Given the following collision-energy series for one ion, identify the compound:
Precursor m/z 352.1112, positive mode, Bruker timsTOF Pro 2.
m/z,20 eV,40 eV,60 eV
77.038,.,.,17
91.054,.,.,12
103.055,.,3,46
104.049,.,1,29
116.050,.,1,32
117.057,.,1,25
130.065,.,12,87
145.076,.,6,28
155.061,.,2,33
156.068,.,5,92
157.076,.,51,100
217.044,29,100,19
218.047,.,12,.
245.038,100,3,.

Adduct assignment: [M+H]+
Annotate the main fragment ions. 245.038 C12H9N2O2S+, 217.044 C11H9N2OS+, 155.061 C10H7N2+, 145.076 C9H9N2+, 130.065 C9H8N+, 117.057 C8H7N+, 116.050 C8H6N+, 104.049 C7H6N+
Which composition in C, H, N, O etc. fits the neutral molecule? C19H17N3O2S
Resolved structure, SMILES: Cc1cccc(NC(=O)CSc2nccn(-c3ccccc3)c2=O)c1
